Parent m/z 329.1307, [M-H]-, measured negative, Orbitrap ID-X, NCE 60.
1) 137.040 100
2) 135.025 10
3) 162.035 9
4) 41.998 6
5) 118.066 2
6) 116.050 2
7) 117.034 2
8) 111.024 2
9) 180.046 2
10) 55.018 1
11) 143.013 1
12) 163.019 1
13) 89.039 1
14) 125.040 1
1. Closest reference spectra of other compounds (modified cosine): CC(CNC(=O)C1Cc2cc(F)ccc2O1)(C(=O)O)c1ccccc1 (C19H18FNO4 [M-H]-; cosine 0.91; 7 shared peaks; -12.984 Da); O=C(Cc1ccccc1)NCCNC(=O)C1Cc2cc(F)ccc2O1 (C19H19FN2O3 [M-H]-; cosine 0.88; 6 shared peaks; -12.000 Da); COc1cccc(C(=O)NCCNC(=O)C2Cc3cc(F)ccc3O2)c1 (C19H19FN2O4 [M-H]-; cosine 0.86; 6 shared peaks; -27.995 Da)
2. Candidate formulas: C18H19FN2O3 (0.0 ppm), C12H27ClN2O4S (-0.1 ppm), C15H24Cl2N4 (+0.5 ppm), C19H23O3P (-1.5 ppm); 30 CHNOPSFCl formulas within 5 ppm
3. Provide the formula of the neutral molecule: C18H19FN2O3
4. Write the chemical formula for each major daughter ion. 135.025 C8H4FO-; 41.998 CNO-
5. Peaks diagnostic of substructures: 41.998 = cyanate
6. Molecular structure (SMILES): O=C(NCC(CO)Cc1cccnc1)C1Cc2cc(F)ccc2O1
